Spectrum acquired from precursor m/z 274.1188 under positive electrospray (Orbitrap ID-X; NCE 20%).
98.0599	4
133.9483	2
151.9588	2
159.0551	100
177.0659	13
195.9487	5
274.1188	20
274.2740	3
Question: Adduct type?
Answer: [M+H]+
Question: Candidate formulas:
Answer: C6H17ClFN7O2 (-0.4 ppm), C14H15N3O3 (+0.7 ppm), C12H17F2N3S (+1.5 ppm); 11 CHNOPSFCl formulas within 5 ppm
Question: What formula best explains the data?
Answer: C14H15N3O3
Question: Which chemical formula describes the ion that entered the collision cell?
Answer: C14H16N3O3+
Question: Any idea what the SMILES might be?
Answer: C1(C(=O)O)CCN(C(=O)c2nn(C)c3ccccc23)C1
